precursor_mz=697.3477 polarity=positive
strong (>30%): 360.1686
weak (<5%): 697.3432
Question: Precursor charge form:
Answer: [2M+Na]+
Question: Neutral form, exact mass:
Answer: 337.1790
Question: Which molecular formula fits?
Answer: C20H23N3O2
Question: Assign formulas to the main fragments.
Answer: 360.1686 C20H23N3NaO2+
Question: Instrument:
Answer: Bruker timsTOF Pro 2
Question: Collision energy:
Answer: stepped 20/40/60 eV
Question: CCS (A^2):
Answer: 266.9
